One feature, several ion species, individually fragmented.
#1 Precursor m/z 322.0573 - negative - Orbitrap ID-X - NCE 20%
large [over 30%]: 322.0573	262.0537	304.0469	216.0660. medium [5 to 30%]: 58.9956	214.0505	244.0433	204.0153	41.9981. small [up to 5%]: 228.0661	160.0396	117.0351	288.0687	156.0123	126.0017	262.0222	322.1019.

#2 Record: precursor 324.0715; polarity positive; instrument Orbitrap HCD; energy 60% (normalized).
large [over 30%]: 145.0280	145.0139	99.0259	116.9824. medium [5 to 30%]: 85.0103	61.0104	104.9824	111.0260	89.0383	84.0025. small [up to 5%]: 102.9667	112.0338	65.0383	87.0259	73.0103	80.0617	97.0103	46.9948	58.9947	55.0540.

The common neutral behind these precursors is 323.0646 from 322.0573 as [M-H]-; 323.0642 from 324.0715 as [M+H]+.
What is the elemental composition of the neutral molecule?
C15H17NO3S2
Give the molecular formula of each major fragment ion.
from the [M-H]- precursor, 304.0469 C15H14NO2S2-, 262.0537 C13H12NO3S-, 216.0660 C12H10NO3-, 214.0505 C12H8NO3-, 58.9956 C2H3S-
Identify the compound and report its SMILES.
O=C(NCC1(O)CSCCSC1)c1cc2ccccc2o1
